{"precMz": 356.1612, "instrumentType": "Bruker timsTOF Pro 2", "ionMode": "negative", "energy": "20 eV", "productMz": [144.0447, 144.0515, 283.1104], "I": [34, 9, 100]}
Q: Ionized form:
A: [M-H]-
Q: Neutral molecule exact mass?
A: 357.1689
Q: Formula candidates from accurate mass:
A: C19H23N3O4 (-1.1 ppm), C12H23N9O2S (-3.0 ppm), C19H26ClF2NO (+3.9 ppm), C18H26F2NO2P (+4.4 ppm), C18H28ClNO4 (-6.2 ppm); 55 CHNOPSFCl formulas within 10 ppm
Q: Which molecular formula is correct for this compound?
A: C19H23N3O4
Q: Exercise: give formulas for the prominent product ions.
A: 283.1104 C16H15N2O3-, 144.0447 C9H6NO-
Q: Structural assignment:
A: CNC(=O)CC1(O)CCCN(C(=O)Cn2ccc3ccccc3c2=O)C1
